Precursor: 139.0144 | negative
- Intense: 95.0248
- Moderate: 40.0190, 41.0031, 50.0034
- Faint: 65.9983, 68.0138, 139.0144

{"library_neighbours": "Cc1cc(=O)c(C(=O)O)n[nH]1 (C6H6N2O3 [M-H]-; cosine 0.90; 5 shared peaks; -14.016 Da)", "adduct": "[M-H]-", "candidate_formulas": "C3H6F2N2S (-2.1 ppm), C5H4N2O3 (-3.7 ppm)", "formula": "C5H4N2O3", "precursor_ion": "C5H3N2O3-", "fragments": "95.0248 C4H3N2O-", "groups": "carboxylic acid", "smiles": "O=C(O)c1n[nH]ccc1=O", "instrument": "Orbitrap ID-X, MSn scans merged into one pseudo-MS2", "collision_energy": "NCE 15/20/40/60 merged"}
